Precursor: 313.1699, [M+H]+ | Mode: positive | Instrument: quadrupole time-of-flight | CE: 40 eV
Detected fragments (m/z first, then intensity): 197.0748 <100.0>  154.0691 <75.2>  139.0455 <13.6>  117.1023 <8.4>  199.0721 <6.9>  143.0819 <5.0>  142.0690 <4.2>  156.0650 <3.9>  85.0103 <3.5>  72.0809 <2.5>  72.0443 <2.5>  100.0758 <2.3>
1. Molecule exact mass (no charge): 312.1620
2. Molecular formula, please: C14H24N4O2S
3. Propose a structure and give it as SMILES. N(C)(C)C(=O)C(C)NC(=O)NCCc1csc(C(C)C)n1
